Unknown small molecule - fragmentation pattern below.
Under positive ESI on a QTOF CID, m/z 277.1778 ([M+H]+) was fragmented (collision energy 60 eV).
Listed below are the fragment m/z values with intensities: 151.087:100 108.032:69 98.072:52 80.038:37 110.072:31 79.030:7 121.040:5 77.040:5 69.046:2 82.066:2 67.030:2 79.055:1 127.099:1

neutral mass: 276.1699
formula: C13H20N6O
rdbe: 7
smiles: Cc1nnc(CNC(=O)c2cc(CC(C)C)n[nH]2)n1C
